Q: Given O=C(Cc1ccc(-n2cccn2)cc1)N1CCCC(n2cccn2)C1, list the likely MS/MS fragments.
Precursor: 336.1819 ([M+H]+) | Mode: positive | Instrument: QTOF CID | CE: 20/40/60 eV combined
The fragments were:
84.0810:100[C5H10N+] 103.0549:3[C8H7+] 127.0545:3 128.0621:5 130.0657:8[C9H8N+] 152.1186:8[C8H14N3+] 157.0764:41[C10H9N2+] 185.0714:9[C11H9N2O+] 268.1446:32[C16H18N3O+] 336.1823:71[C19H22N5O+]
